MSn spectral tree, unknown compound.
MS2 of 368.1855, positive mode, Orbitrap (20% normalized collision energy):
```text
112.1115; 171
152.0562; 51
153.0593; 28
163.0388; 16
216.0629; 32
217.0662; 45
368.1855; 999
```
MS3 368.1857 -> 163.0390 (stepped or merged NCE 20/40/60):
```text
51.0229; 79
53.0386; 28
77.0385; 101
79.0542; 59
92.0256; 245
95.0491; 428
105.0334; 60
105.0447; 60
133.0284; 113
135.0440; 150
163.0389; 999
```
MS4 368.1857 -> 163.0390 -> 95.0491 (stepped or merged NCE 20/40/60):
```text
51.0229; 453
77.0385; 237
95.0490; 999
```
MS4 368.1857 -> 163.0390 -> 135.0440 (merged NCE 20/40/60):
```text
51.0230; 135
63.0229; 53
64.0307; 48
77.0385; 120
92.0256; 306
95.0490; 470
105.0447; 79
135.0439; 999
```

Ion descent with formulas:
C22H26NO4+ -(C13H19NO)-> C9H7O3+ -(C3O2)-> C6H7O+
C22H26NO4+ -(C13H19NO)-> C9H7O3+ -(CO)-> C8H7O2+
Adduct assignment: [M+H]+. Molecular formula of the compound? C22H25NO4. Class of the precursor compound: Benzene and substituted derivatives / Benzophenones. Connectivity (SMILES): COC(=O)c1ccccc1C(=O)c1ccc(OCCN2CCCCC2)cc1. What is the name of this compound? Pitofenone.
